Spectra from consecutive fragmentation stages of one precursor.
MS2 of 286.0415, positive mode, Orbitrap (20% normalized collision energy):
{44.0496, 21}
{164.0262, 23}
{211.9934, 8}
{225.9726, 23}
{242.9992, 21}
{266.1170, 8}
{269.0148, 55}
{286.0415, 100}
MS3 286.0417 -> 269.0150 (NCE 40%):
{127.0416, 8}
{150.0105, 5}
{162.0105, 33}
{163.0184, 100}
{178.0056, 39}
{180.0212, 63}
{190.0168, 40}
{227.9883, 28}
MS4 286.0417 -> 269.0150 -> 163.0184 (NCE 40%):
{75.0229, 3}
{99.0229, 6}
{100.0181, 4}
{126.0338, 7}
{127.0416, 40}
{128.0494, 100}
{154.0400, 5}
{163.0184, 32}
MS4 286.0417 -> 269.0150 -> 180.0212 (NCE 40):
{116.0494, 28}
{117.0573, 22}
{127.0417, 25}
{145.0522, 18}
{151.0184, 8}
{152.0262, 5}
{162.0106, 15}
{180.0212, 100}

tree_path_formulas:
C11H13ClN3O2S+ -(H3N)-> C11H10ClN2O2S+ -(C2H4NO2S)-> C9H6ClN+
Adduct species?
[M+H]+
Predicted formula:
C11H12ClN3O2S
Tentative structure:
NCCNS(=O)(=O)c1ccc(Cl)c2ccncc12
